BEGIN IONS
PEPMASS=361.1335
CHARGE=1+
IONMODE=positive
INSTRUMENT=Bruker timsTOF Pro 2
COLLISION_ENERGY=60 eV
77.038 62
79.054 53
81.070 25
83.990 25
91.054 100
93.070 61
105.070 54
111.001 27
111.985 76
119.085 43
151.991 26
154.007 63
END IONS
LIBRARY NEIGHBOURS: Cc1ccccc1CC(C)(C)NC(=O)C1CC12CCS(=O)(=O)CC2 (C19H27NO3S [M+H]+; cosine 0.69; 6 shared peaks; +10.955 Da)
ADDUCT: [M+H]+
FORMULA: C17H20N4O3S
FRAGMENTS: 154.007 C5H4N3OS+, 91.054 C7H7+, 77.038 C6H5+
SMILES: O=C(c1nnc(-c2cscn2)o1)N1CC2(CCC2)C1C1CCOCC1
NAME: 1-(oxan-4-yl)-2-[5-(1,3-thiazol-4-yl)-1,3,4-oxadiazole-2-carbonyl]-2-azaspiro[3.3]heptane
